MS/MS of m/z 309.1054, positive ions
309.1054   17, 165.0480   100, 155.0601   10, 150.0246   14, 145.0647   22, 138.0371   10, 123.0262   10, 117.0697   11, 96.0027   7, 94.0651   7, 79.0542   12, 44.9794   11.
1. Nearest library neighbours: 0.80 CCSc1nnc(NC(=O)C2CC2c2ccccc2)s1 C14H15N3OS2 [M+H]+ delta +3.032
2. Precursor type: [M+H]+
3. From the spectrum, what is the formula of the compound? C18H16N2OS
4. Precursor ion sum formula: C18H17N2OS+
5. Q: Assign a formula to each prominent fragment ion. 165.0480 C8H9N2S+; 150.0246 C7H6N2S+; 145.0647 C10H9O+
6. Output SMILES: Cc1ccc2nc(NC(=O)C3CC3c3ccccc3)sc2c1
7. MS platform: Orbitrap ID-X, MSn scans merged into one pseudo-MS2
8. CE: stepped or merged NCE 20/30/40/60
